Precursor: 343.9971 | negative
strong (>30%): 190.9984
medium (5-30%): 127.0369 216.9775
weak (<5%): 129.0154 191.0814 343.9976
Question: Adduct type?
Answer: [M-H]-
Question: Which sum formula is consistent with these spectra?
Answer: C14H10ClF2NO3S
Question: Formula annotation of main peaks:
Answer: 216.9775 C8H3F2O3S-; 190.9984 C7H5F2O2S-
Question: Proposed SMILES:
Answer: O=C(CS(=O)(=O)c1ccc(F)c(F)c1)Nc1cccc(Cl)c1
Question: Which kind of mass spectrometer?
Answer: Bruker timsTOF Pro 2
Question: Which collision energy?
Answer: 20 eV
Question: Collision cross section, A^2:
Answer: 171.0
